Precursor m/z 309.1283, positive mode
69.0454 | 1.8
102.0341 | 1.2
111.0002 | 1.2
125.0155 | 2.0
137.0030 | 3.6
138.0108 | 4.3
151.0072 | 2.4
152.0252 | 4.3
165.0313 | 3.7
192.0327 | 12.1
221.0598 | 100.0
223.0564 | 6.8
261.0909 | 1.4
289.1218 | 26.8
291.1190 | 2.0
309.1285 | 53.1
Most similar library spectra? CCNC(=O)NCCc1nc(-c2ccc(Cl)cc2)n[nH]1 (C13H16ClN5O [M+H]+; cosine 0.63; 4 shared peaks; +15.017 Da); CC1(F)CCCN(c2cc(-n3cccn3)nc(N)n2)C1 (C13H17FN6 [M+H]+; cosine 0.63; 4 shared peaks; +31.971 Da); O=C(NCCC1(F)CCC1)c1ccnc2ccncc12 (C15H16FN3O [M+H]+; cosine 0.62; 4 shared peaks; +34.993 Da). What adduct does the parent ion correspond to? [M+H]+. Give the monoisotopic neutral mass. 308.1204. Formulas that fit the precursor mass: C15H18ClFN4 (+2.0 ppm), C15H20N2O3S (+5.1 ppm), C13H22FO5P (+6.9 ppm); 39 CHNOPSFCl formulas within 10 ppm. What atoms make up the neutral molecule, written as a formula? C15H18ClFN4. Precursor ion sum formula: C15H19ClFN4+. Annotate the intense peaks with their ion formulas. 289.1218 C15H18ClN4+, 221.0598 C10H10ClN4+, 192.0327 C9H7ClN3+, 152.0252 C9H2N3+. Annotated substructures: benzene ring; piperidine; aryl chloride. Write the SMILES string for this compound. Cn1c(-c2ccccc2Cl)nnc1N1CCC(C)(F)CC1. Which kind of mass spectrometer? Bruker timsTOF Pro 2. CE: 20/40/60 eV combined.
